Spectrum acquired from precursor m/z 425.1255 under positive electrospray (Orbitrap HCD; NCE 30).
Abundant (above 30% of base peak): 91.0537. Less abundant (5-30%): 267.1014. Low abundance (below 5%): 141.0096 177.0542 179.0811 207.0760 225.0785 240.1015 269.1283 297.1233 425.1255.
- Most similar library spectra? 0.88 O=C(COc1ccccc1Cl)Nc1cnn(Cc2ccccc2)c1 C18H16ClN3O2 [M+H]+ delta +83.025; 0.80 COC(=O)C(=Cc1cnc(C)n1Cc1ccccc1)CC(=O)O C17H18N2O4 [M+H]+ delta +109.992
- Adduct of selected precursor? [M+H]+
- Mass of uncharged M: 424.1190
- Candidate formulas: C13H18F6N4O5 (+0.2 ppm), C21H25FO4S2 (+0.9 ppm), C23H21ClN2O4 (-1.8 ppm), C22H13FN8O (-3.3 ppm), C21H20ClF3N2O2 (+4.0 ppm); 120 CHNOPSFCl formulas within 5 ppm
- Proposed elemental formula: C23H21ClN2O4
- Key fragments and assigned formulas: 297.1233 C17H17N2O3+; 269.1283 C16H17N2O2+; 91.0537 C7H7+
- Structure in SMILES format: COc1cccc(C=NNC(=O)COc2ccc(Cl)cc2)c1OCc1ccccc1
